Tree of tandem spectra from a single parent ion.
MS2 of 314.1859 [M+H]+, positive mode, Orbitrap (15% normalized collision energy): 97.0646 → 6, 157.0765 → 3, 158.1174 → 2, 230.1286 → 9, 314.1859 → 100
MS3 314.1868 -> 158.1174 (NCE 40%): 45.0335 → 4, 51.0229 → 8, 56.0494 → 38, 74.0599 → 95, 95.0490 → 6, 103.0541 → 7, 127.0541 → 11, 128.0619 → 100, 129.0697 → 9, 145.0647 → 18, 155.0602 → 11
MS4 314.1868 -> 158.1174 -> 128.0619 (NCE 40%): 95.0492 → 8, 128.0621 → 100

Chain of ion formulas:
C18H24N3O2+ -(C10H8N2)-> C8H16NO2+
Formula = C18H23N3O2
Smiles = C12(CCCOC1)CN(Cc1cc(-c3ccccc3)n[nH]1)CCO2
